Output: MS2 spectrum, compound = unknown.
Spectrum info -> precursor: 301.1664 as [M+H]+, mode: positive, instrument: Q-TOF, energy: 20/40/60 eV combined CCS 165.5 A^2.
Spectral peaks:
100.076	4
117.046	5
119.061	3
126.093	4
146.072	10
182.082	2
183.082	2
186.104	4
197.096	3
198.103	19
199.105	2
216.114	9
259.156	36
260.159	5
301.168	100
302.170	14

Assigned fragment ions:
259.156 C14H19N4O+, 216.114 C12H14N3O+, 198.103 C12H12N3+, 146.072 C8H8N3+, 117.046 C7H5N2+
What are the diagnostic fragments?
100.076 = methylene-morpholinium
What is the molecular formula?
C16H20N4O2
How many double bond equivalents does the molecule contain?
9
Proposed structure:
CC(=O)N1CCOC2CCN(c3nc(C)ccc3C#N)CC21
Annotated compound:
2-{4-acetyl-octahydro-2H-pyrido[4,3-b][1,4]oxazin-6-yl}-6-methylpyridine-3-carbonitrile
